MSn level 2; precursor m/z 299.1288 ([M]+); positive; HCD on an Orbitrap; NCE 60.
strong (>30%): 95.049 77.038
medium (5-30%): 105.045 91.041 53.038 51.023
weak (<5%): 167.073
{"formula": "C19H15N4+", "class": "Organoheterocyclic compounds > Azoles > Tetrazoles", "groups": "benzene ring", "smiles": "c1(-n2nc(-c3ccccc3)n[n+]2-c2ccccc2)ccccc1", "name": "Triphenyltetrazolium"}
